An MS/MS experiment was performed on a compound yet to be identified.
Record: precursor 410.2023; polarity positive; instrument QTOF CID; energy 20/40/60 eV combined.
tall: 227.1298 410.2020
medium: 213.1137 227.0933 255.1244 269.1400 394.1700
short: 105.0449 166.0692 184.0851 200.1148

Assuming [M+H]+, what neutral mass results? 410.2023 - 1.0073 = 409.1950 Da.
Within 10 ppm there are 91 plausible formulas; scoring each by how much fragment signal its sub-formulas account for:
C10H30F2N9O2PS +0.3 ppm, 93%
C19H28FN5O2S +0.6 ppm, 97%
C14H31F3N3O5P -0.8 ppm, 95%
C22H27N5OS +3.4 ppm, 94%
Rather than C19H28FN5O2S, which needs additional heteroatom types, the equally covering C22H27N5OS is selected (+3.4 ppm, RDBE 12).
Going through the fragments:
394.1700 C21H24N5OS+, loss of CH4
269.1400 C15H17N4O+, loss of C7H11NS
255.1244 C14H15N4O+, loss of C8H13NS
227.1298 C13H15N4+, loss of C9H13NOS
227.0933 C12H11N4O+, loss of C10H17NS
Substructures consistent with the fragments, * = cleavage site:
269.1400 *C1CN(c2cc(CC)nc(-c3ccncc3)n2)CCO1
Formula C22H27N5OS - structure CCc1cc(N2CCOC(c3nc(C(C)(C)C)cs3)C2)nc(-c2ccncc2)n1.
